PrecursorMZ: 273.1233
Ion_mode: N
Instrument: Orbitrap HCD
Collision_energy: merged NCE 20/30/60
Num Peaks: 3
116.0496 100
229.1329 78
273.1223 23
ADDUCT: [M-H]-
FORMULA: C15H18N2O3
SMILES: CCC(C)C(NC(=O)c1cc2ccccc2[nH]1)C(=O)O
